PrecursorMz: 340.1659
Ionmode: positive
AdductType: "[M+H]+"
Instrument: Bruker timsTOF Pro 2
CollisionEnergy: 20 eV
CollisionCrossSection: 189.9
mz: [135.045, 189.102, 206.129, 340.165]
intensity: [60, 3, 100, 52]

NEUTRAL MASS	339.1583
CANDIDATE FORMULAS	C19H21N3O3 (+1.0 ppm), C14H24F3N3OS (-1.8 ppm), C16H28ClF2NS (-3.8 ppm), C17H18FN7 (-6.3 ppm); 45 CHNOPSFCl formulas within 10 ppm
FORMULA	C19H21N3O3
GROUPS	amide; phenol; benzene ring; pyridine; piperidine
NAME	2-hydroxy-4-methyl-N-[1-(pyridine-4-carbonyl)piperidin-4-yl]benzamide
SMILES	Cc1ccc(C(=O)NC2CCN(C(=O)c3ccncc3)CC2)c(O)c1
